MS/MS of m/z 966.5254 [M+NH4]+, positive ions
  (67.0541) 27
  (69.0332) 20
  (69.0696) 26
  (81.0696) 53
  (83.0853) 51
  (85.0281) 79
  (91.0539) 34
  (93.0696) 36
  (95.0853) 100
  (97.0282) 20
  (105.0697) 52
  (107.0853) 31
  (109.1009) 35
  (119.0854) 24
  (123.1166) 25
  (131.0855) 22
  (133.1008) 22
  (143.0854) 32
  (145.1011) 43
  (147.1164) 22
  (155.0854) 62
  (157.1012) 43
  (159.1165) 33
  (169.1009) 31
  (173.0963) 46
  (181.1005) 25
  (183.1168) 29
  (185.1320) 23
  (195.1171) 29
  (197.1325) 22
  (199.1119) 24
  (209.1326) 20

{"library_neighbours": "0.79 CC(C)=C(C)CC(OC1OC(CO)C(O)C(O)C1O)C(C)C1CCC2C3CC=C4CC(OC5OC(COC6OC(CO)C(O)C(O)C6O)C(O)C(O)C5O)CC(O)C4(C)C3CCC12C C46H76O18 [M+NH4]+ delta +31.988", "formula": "C46H76O20", "fragments": "123.1166 C9H15+, 95.0853 C7H11+, 93.0696 C7H9+, 85.0281 C4H5O2+, 83.0853 C6H11+, 81.0696 C6H9+, 69.0696 C5H9+, 67.0541 C5H7+", "diagnostic_ions": "69.0696 = prenyl cation", "smiles": "C1CC(C(C)C(O)CC(C)=C(C)C)C2(C)CCC3C(C4OC4C4(O)CC(OC5OC(CO)C(OC6OC(CO)C(OC7OC(CO)C(O)C(O)C7O)C(O)C6O)C(O)C5O)CC(O)C34C)C12", "instrument": "Orbitrap ID-X", "collision_energy": "NCE 60"}
